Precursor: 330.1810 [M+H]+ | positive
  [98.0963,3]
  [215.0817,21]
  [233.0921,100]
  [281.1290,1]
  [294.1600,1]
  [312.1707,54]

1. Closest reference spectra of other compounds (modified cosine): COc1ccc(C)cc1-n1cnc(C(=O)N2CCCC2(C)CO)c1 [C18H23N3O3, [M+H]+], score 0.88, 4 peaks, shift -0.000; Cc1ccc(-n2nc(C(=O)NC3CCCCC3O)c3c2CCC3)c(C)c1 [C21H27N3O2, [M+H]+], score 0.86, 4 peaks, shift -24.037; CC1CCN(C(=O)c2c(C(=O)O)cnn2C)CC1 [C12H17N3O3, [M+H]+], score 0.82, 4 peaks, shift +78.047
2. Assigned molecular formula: C18H23N3O3
3. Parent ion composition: C18H24N3O3+
4. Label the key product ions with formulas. 312.1707 C18H22N3O2+, 215.0817 C12H11N2O2+
5. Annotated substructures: amide, alcohol, methoxy, benzene ring, pyrazole
6. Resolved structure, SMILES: Cc1ccc(OC)c(-n2ccc(C(=O)N(C)CC(O)C3CC3)n2)c1
7. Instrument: Orbitrap ID-X
8. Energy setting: NCE 20%
